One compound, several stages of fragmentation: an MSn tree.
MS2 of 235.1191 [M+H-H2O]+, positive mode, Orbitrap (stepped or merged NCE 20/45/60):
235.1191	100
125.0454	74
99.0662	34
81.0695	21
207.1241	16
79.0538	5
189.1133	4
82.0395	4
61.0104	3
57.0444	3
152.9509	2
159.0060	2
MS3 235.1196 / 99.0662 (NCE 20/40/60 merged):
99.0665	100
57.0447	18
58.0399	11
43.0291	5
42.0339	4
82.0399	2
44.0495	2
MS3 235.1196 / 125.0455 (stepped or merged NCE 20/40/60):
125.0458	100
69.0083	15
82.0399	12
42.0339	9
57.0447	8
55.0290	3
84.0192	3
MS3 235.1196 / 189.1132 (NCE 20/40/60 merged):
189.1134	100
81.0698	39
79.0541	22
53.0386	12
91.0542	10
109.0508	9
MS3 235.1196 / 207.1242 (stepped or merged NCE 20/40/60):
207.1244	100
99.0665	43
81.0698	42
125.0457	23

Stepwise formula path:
C11H15N4O2+, minus C8H8O2 gives C3H7N4+
C11H15N4O2+, minus C7H10O gives C4H5N4O+
C11H15N4O2+, minus CH2O2 gives C10H13N4+
C11H15N4O2+, minus CO gives C10H15N4O+
1. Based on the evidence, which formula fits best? C11H16N4O3
2. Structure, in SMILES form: Cc1nc(NC(=O)C2CCCC(C(=O)O)C2)n[nH]1
